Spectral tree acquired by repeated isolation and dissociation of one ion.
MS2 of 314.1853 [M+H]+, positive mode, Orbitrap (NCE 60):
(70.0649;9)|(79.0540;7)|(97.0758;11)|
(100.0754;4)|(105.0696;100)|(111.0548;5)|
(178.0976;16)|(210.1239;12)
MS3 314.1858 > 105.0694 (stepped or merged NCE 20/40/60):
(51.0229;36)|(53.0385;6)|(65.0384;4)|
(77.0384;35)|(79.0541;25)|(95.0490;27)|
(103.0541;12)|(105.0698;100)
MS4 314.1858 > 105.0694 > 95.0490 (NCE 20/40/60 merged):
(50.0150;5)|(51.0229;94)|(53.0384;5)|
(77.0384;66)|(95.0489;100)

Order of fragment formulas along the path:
C18H24N3O2+ -(C10H15N3O2)-> C8H9+
Empirical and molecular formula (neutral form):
C18H23N3O2
SMILES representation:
COCc1cc(=O)n(Cc2ccccc2C)c(N2CCCC2)n1
